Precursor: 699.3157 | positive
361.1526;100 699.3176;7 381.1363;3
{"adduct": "[2M+Na]+", "formula": "C20H22N2O3", "fragments": "361.1526 C20H22N2NaO3+", "instrument": "Bruker timsTOF Pro 2", "collision_energy": "20 eV", "ccs": "250.2"}
